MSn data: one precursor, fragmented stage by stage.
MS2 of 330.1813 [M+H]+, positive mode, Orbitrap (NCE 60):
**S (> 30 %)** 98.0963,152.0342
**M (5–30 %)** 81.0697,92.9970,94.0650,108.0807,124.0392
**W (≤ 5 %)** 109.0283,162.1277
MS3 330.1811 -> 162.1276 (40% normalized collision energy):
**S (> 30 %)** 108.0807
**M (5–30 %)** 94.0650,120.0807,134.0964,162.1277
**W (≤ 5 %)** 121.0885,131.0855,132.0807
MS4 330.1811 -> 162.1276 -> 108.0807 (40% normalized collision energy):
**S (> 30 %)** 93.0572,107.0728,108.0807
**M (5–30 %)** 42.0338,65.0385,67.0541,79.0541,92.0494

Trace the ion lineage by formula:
C18H24N3O3+ -(C7H8N2O3)-> C11H16N+ -(C4H6)-> C7H10N+
- Which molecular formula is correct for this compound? C18H23N3O3
- Which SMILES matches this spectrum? COc1cc(=O)[nH]cc1C(=O)N1CCCCCC1c1cccn1C
